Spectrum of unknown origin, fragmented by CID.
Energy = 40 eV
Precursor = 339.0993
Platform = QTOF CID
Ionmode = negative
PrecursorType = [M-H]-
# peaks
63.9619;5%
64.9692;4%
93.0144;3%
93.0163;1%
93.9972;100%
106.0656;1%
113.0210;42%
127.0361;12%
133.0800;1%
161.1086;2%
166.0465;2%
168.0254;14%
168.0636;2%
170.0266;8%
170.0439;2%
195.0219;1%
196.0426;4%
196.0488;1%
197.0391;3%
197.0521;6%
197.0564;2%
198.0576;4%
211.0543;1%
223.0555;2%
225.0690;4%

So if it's [M-H]-, the molecule itself is 339.0993 + 1.0073 = 340.1066 Da.
Taking C16H18F2N2O2S from the 87 candidates at 10 ppm (+2.6 ppm error, RDBE 8).
Which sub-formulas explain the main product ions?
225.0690 C10H13N2O2S-, loss of C6H4F2
197.0391 C8H9N2O2S-, loss of C8H8F2
196.0426 C9H10NO2S-, loss of C7H7F2N
170.0266 C7H8NO2S-, loss of C9H9F2N
127.0361 C7H5F2-, loss of C9H12N2O2S
113.0210 C6H3F2-, loss of C10H14N2O2S
93.9972 CH4NO2S-, loss of C15H13F2N
64.9692 HO2S-, loss of C16H16F2N2
63.9619 O2S-, loss of C16H17F2N2
This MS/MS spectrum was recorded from c1c(C(C)NCc2ccc(F)c(F)c2)cccc1S(=O)(=O)NC, which has the formula C16H18F2N2O2S.
